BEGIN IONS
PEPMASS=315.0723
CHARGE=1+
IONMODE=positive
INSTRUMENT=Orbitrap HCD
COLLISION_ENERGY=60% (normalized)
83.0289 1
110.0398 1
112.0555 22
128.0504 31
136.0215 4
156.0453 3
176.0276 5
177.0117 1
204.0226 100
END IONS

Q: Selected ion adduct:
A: [M+H]+
Q: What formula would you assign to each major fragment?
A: 204.0226 C9H6N3OS+, 176.0276 C8H6N3S+, 112.0555 C6H7FN+
Q: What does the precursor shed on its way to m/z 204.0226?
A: C6H6FN
Q: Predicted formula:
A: C15H11FN4OS
Q: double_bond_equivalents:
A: 12
Q: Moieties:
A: amide; pyridine; thiazole; aryl fluoride
Q: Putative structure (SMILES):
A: Cc1cc(C(=O)Nc2nc(-c3cccnc3)cs2)ncc1F
